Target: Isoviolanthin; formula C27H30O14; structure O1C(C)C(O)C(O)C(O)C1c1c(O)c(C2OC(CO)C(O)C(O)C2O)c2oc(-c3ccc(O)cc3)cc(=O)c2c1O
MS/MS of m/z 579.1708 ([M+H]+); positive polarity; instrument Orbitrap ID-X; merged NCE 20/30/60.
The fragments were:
69.0331 → 38 <C4H5O+>, 121.0280 → 28, 294.0525 → 31 <C17H10O5+>, 295.0600 → 44 <C17H11O5+>, 307.0602 → 40 <C18H11O5+>, 321.0759 → 24 <C19H13O5+>, 325.0707 → 41 <C18H13O6+>, 337.0708 → 64 <C19H13O6+>, 351.0862 → 21 <C20H15O6+>, 355.0815 → 30 <C19H15O7+>, 375.0864 → 20 <C22H15O6+>, 379.0817 → 43 <C21H15O7+>, 405.0975 → 58 <C23H17O7+>, 423.1087 → 100 <C23H19O8+>, 441.1197 → 66 <C23H21O9+>, 481.1144 → 19 <C25H21O10+>, 525.1408 → 54 <C27H25O11+>, 543.1526 → 48, 561.1639 → 25, 579.1743 → 21
